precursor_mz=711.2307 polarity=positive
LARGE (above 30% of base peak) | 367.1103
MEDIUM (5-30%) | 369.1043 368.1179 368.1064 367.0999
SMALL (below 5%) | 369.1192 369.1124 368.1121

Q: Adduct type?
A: [2M+Na]+
Q: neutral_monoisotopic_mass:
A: 344.1206
Q: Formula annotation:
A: C15H21FN2O4S
Q: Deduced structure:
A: CCS(=O)(=O)N(C)C1CCN(C(=O)c2ccc(O)cc2F)CC1
Q: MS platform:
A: Bruker timsTOF Pro 2
Q: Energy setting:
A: 20 eV
Q: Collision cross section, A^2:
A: 254.0
